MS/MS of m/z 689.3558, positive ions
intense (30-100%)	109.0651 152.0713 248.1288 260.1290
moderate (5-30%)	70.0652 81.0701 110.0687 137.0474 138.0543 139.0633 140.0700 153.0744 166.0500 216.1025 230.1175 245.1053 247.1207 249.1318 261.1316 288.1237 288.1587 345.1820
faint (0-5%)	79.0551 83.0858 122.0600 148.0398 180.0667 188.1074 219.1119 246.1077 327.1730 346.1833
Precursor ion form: [2M+H]+
Computed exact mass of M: 344.1736
Empirical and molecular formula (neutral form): C19H24N2O4
Assign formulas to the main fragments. 248.1288 C14H18NO3+; 152.0713 C8H10NO2+; 109.0651 C7H9O+
Structure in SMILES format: COc1ccc(NC(=O)C2C3CCCC32)cc1OCC(=O)NC1CC1
Instrument: Bruker timsTOF Pro 2
Collision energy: 60 eV
CCS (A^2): 259.4
